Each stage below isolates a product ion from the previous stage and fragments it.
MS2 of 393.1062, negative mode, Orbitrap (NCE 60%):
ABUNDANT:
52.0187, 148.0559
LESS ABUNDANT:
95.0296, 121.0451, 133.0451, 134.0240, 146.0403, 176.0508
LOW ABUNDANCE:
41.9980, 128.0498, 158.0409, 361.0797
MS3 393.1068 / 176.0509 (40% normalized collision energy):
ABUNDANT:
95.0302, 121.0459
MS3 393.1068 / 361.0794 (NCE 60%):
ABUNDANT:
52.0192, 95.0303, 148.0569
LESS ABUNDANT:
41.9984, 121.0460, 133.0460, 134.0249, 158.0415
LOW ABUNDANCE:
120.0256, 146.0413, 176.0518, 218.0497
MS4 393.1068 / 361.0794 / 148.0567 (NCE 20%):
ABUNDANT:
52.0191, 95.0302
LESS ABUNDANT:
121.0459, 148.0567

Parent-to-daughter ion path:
C19H16F3N2O4-, minus CH4O gives C18H12F3N2O3-, minus C9H5F2NO3 gives C9H7FN-
1. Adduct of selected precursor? [M-H]-
2. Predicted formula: C19H17F3N2O4
3. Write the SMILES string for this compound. N1(C(=O)OC)CCc2ccc(F)cc2C1C(=O)Nc1cccc(OC(F)F)c1
